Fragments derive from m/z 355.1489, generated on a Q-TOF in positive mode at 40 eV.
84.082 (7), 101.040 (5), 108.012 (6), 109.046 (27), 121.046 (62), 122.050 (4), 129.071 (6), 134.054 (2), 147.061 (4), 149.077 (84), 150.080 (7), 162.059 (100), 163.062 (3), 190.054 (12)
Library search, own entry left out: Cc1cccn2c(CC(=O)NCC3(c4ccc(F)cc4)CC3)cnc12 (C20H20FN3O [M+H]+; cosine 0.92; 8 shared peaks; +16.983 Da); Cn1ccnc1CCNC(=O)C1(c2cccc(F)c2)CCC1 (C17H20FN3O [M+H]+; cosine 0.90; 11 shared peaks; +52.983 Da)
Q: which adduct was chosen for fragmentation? [M+H]+
Top-ranked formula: C17H23FN2O3S
2D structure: CS(=O)(=O)N1CCCC(C(=O)NC2(c3ccc(F)cc3)CCC2)C1
